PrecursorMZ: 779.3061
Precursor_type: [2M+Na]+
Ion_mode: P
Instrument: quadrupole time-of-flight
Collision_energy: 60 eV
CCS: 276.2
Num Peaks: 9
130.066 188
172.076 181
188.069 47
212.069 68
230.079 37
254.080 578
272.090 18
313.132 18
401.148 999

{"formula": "C22H22N2O4", "smiles": "CC(=O)N1C=Cc2ccccc2C1CC(=O)NC(Cc1ccccc1)C(=O)O"}
